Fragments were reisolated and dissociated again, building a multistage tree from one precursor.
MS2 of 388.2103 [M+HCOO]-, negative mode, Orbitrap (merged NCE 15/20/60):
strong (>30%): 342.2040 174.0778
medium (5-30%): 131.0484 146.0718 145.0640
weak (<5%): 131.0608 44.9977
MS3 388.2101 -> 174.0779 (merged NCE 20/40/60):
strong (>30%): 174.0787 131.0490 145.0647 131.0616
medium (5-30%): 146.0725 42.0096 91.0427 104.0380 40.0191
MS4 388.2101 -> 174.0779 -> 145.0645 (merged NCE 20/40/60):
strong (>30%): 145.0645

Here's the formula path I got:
C18H26N7O3- -(C10H18N2O3)-> C8H8N5- -(HN2)-> C8H7N3-
Question: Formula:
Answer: C17H25N7O
Question: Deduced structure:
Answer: Cc1nnnn1-c1cccc(NC(=O)NCCN2CCC(C)CC2)c1
